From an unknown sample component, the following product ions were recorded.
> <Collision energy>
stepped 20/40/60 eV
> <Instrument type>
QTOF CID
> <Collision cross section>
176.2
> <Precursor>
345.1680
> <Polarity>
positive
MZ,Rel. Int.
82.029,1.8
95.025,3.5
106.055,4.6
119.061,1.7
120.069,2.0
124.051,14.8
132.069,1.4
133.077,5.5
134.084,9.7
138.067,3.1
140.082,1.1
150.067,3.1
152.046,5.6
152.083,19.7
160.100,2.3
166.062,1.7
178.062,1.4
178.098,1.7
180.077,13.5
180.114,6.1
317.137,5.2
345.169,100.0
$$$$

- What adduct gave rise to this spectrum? [M+H]+
- Which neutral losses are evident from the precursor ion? C2H4 (ethylene) to 317.137
- What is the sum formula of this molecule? C16H20N6O3
- Moieties: aniline nitrogen; nitro; pyridine; pyrimidine
- Candidate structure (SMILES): CCOc1ccnc(N2CCCN(c3ccc([N+](=O)[O-])cn3)CC2)n1
